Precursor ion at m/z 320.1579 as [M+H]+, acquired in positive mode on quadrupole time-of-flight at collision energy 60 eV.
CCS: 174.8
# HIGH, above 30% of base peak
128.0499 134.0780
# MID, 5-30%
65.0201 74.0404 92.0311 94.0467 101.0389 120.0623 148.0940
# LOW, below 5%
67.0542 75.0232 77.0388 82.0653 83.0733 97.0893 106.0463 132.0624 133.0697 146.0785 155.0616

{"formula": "C17H19F2N3O", "smiles": "c1ccc2nc(C(=O)NCC3CCCN3CC(F)F)ccc2c1", "name": "N-{[1-(2,2-difluoroethyl)pyrrolidin-2-yl]methyl}quinoline-2-carboxamide"}
